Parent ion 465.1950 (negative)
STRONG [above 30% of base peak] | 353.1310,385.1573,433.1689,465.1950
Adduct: [M-H]-
Neutral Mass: 466.2039
Formula: C25H30N4O3S
Precursor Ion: C25H29N4O3S-
Neutral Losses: CH4O (methanol) to 433.1689
Groups: ester; amide; methoxy; secondary amine; thioether; benzene ring; imidazole
Smiles: COC(=O)C(CCSC)NC(=O)c1ccc(CNCc2cnc[nH]2)cc1-c1ccccc1C
Instrument: Orbitrap ID-X
Collision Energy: NCE 20%
